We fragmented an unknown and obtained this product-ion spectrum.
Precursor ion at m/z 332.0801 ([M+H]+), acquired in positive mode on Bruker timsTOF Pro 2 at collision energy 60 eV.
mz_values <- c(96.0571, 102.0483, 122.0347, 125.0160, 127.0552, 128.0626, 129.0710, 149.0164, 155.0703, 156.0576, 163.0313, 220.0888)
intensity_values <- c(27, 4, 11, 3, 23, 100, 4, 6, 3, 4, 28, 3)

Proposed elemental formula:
C16H14ClN3O3
Best-matching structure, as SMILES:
O=C(O)Cn1ccc(NC(=O)C2C3Cc4cc(Cl)ccc4C32)n1
